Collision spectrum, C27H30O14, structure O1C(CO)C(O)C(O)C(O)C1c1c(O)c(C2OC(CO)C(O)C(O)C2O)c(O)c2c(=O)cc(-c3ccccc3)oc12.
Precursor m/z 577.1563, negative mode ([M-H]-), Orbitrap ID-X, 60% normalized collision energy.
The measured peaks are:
<pre>
267.0645 : 11 "C16H11O4-"
280.0722 : 31 "C17H12O4-"
281.0799 : 100 "C17H13O4-"
309.0747 : 38 "C18H13O5-"
321.0742 : 13 "C19H13O5-"
337.0691 : 48 "C19H13O6-"
349.0690 : 13 "C20H13O6-"
367.0796 : 19 "C20H15O7-"
</pre>
